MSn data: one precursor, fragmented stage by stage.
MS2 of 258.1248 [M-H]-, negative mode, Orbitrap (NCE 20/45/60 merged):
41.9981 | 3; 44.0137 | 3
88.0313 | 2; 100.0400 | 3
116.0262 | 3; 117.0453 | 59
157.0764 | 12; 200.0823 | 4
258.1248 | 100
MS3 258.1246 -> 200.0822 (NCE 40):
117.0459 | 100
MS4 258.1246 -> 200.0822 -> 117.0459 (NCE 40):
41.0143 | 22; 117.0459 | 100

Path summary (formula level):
C14H16N3O2- -(C3H6O)-> C11H10N3O- -(C4H5NO)-> C7H5N2-
Anyone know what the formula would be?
C14H17N3O2
In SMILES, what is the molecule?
CC1CN(C(=O)c2n[nH]c3ccccc23)CCCO1
